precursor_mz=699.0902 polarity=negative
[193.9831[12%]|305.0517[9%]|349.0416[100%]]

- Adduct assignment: [2M-H]-
- Suggest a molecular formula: C16H15ClN2O3S
- Which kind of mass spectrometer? Bruker timsTOF Pro 2
- Energy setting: 40 eV
- CCS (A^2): 237.4
